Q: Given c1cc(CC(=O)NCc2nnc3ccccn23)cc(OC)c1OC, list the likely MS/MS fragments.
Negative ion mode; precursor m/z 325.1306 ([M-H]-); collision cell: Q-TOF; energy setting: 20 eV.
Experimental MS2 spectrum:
masses <- c(118.041, 121.029, 136.054, 151.076, 173.047, 310.108, 325.131)
heights <- c(242, 44, 605, 70, 1000, 107, 818)
ann <- c("C6H4N3-", "C7H5O2-", NA, "C9H11O2-", "C8H5N4O-", "C16H14N4O3-", "C17H17N4O3-")
Collision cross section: 174.6
